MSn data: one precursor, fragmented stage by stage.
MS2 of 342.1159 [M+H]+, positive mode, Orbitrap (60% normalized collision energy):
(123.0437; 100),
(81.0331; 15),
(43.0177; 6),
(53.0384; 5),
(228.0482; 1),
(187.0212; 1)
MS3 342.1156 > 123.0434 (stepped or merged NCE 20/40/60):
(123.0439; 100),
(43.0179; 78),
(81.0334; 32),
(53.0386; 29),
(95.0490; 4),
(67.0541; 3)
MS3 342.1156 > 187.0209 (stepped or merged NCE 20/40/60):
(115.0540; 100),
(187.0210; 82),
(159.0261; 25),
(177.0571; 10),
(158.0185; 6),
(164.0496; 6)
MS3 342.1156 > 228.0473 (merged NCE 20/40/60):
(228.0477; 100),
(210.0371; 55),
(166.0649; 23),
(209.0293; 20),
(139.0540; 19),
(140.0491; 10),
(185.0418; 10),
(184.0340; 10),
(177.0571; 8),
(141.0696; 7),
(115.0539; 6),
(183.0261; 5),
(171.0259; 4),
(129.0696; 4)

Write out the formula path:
C19H20NO3S+ -(C12H13NOS)-> C7H7O2+
C19H20NO3S+ -(C8H13NO2)-> C11H7OS+
C19H20NO3S+ -(C6H10O2)-> C13H10NOS+
Q: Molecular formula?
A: C19H19NO3S
Q: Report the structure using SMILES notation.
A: OC(CNC(=O)c1cc(C)oc1C)c1ccc(-c2ccsc2)cc1
